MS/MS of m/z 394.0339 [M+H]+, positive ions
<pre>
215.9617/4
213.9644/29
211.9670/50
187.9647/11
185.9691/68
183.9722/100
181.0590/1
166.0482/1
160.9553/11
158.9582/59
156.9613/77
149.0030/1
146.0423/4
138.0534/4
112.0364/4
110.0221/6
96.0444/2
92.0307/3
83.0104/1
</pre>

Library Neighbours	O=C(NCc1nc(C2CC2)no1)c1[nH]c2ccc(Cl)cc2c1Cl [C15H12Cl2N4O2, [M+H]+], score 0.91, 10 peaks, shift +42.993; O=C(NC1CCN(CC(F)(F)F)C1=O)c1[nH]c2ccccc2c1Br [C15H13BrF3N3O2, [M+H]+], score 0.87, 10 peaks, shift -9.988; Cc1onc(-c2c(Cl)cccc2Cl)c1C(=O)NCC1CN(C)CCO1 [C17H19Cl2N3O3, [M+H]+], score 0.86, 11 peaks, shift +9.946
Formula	C15H12Cl2F3N3O2
Smiles	O=C(NC1CCN(CC(F)(F)F)C1=O)c1[nH]c2ccc(Cl)cc2c1Cl
Instrument	Bruker timsTOF Pro 2
Collision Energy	60 eV
Ccs	184.5
